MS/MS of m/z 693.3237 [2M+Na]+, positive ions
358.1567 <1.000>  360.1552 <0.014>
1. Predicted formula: C17H25N3O2S
2. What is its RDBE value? 7
3. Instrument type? Bruker timsTOF Pro 2
4. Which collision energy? stepped 20/40/60 eV
5. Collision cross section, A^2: 254.7
